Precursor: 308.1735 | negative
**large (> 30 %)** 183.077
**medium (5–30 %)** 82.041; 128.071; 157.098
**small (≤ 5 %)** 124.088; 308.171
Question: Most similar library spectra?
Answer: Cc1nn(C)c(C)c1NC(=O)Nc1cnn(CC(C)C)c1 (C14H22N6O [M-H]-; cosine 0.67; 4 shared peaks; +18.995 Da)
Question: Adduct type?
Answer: [M-H]-
Question: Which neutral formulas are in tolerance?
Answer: C14H23N5O3 (+2.2 ppm), C14H31NO2S2 (+3.7 ppm), C13H27NO7 (+6.5 ppm), C14H23F4N3 (-6.6 ppm); 13 CHNOPSFCl formulas within 10 ppm
Question: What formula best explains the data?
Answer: C14H23N5O3
Question: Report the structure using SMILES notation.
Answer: C(=O)(NCC1(C(N)=O)CCOCC1)Nc1ccnn1CCC
Question: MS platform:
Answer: Bruker timsTOF Pro 2
Question: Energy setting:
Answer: 20/40/60 eV combined
Question: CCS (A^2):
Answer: 177.8
